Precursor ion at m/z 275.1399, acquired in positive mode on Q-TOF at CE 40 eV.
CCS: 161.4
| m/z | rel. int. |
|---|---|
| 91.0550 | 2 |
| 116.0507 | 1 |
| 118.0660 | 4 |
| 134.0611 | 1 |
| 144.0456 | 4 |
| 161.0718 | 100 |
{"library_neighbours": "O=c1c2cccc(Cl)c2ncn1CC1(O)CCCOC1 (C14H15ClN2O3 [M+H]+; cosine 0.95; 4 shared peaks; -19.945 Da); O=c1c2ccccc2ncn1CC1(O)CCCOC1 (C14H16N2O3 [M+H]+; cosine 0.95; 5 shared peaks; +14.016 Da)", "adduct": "[M+H]+", "formula": "C15H18N2O3", "smiles": "C1COCC(O)(Cn2cnc3c(C)cccc3c2=O)C1"}
